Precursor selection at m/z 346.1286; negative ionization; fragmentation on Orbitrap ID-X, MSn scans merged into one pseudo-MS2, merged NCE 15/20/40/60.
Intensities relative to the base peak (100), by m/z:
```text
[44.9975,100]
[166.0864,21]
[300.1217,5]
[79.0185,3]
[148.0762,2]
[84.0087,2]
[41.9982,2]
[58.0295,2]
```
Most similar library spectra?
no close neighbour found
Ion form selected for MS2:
[M+HCOO]-
Molecular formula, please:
C17H19NO4
MS2 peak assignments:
300.1217 C17H18NO4-; 166.0864 C9H12NO2-; 79.0185 C5H3O-
Which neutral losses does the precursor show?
CH2O2 (formic acid from the adduct) to 300.1217
Anyone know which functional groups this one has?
amide, alcohol, furan
Enter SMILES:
O=C(NCC(O)c1ccc(-c2ccco2)o1)C1CC=CCC1
